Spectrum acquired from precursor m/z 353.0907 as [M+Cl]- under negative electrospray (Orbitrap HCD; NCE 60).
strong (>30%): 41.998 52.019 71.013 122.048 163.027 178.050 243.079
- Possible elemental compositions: C16H18N2O5 (-0.9 ppm), C19H23ClS (+1.3 ppm), C16H21ClF2O2 (+4.7 ppm); 26 CHNOPSFCl formulas within 5 ppm
- what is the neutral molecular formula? C16H18N2O5
- What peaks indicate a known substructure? 41.998 = cyanate
- What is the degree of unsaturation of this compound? 9
- What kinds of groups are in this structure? amide, methoxy, benzene ring
- What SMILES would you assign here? COc1cc(C(=O)Nc2onc3c2CCC3)cc(OC)c1OC
